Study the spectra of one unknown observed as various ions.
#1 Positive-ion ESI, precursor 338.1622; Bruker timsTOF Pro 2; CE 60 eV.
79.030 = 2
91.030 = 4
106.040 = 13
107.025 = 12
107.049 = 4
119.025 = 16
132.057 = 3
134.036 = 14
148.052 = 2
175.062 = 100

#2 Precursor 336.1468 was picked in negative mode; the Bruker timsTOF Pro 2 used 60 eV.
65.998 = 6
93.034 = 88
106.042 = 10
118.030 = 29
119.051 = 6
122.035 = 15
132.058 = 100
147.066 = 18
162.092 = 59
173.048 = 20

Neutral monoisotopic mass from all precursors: 337.1549 from 338.1622 as [M+H]+; 337.1541 from 336.1468 as [M-H]-.
Suggest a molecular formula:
C18H19N5O2
Assign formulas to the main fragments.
from the [M-H]- precursor, 173.048 C8H5N4O-; 162.092 C10H12NO-; 132.058 C7H6N3-; 118.030 C7H4NO-; 93.034 C6H5O-
Predicted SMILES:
c1cc(NC(=O)N2CCCC2c2ccc(O)cc2)cn2nc(C)nc12
